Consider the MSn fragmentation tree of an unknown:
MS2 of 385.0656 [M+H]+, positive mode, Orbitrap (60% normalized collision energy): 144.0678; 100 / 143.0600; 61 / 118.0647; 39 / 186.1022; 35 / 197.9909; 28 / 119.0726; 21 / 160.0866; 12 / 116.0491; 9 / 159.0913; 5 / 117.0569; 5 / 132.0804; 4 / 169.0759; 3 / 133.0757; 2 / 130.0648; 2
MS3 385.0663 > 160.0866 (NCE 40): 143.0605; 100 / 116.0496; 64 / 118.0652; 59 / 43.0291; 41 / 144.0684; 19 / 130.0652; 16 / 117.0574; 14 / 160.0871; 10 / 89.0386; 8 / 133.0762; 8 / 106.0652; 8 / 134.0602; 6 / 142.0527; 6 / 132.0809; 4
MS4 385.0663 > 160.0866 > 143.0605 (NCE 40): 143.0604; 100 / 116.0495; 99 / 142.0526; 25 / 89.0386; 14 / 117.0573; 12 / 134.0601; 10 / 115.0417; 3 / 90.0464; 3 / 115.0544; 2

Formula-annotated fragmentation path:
C18H18BrN4O+ -(C9H8BrNO)-> C9H10N3+ -(H3N)-> C9H7N2+
Formula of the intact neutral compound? C18H17BrN4O
Can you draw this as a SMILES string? C(=NNC(=O)C(C)Nc1ccc(Br)cc1)c1c[nH]c2ccccc12
